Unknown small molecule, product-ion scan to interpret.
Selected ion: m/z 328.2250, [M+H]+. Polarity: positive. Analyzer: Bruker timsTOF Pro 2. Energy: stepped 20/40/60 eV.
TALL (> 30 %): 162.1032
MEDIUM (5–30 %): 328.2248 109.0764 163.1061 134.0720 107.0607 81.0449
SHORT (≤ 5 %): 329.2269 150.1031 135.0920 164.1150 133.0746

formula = C17H25N7
groups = secondary amine, aniline nitrogen, pyrrolidine, pyrimidine
smiles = CCc1nc2n(n1)CC(NCc1cnc(N3CCCC3)nc1)CC2
name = 2-ethyl-N-{[2-(pyrrolidin-1-yl)pyrimidin-5-yl]methyl}-5H,6H,7H,8H-[1,2,4]triazolo[1,5-a]pyridin-6-amine
